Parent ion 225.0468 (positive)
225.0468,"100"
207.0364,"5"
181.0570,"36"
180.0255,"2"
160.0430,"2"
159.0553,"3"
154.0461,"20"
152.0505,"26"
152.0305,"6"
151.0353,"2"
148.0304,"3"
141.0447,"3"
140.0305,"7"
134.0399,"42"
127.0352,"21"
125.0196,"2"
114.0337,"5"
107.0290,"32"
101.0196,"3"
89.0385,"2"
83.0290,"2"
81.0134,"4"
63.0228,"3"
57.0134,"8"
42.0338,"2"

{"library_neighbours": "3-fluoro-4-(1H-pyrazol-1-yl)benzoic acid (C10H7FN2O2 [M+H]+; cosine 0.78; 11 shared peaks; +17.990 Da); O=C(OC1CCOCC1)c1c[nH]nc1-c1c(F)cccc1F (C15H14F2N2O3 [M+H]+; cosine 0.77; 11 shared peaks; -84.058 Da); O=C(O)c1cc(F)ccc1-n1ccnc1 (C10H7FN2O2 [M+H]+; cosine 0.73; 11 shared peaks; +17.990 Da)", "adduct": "[M+H]+", "candidate_formulas": "C10H6F2N2O2 (-0.9 ppm), C11H10FO2P (-3.2 ppm), C12H10ClFO (-4.0 ppm); 9 CHNOPSFCl formulas within 5 ppm", "formula": "C10H6F2N2O2", "smiles": "O=C(O)c1cn[nH]c1-c1c(F)cccc1F", "instrument": "Orbitrap ID-X, MSn scans merged into one pseudo-MS2", "collision_energy": "stepped or merged NCE 20/30/40/45/60"}
